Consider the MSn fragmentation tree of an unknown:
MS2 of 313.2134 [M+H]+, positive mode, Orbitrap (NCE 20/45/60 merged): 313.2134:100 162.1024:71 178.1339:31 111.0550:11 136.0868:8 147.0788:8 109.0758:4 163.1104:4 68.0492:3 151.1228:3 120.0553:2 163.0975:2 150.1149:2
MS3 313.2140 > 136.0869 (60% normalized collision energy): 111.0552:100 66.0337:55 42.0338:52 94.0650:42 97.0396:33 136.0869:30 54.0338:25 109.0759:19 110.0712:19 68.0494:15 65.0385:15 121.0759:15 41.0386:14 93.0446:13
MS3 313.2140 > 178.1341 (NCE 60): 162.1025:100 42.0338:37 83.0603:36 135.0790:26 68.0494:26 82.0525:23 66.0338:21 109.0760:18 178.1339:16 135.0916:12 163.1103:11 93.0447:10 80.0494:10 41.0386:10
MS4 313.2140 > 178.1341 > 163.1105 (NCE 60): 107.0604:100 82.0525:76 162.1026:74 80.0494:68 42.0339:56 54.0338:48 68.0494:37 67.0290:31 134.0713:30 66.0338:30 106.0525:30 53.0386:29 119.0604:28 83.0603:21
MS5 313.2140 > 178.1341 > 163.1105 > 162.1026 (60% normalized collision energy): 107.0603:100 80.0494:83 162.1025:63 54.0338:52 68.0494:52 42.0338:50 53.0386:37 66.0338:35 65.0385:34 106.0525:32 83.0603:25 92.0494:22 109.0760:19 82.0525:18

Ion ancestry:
C17H25N6+ -(C10H15N3)-> C7H10N3+
C17H25N6+ -(C7H9N3)-> C10H16N3+ -(CH3)-> C9H13N3+ -(H)-> C9H12N3+
- Chemical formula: C17H24N6
- Resolved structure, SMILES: Cc1cnc(N2CCN(c3cc(C)nc(C(C)C)n3)CC2)nc1
